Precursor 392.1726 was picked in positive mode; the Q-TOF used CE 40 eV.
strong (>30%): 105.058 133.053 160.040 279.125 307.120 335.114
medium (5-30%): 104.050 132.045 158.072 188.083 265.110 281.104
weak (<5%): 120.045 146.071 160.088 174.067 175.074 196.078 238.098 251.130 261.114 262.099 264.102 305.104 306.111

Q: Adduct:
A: [M+H]+
Q: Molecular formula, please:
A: C21H21N5O3
Q: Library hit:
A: N-cyclopropyl-3-{2-[4-(1-methyl-1H-1,2,4-triazol-3-yl)phenoxy]acetamido}benzamide
Q: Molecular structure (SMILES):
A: Cn1cnc(-c2ccc(OCC(=O)Nc3cccc(C(=O)NC4CC4)c3)cc2)n1
